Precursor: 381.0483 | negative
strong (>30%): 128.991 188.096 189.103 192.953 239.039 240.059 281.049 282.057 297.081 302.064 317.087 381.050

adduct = [M-H]-
formula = C17H16ClFN2O3S
name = 3-chloro-N-(1,4-dimethyl-2-oxo-1,2,3,4-tetrahydroquinolin-6-yl)-2-fluorobenzene-1-sulfonamide
smiles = CC1CC(=O)N(C)c2ccc(NS(=O)(=O)c3cccc(Cl)c3F)cc21
instrument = Bruker timsTOF Pro 2
collision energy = 40 eV
ccs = 185.9
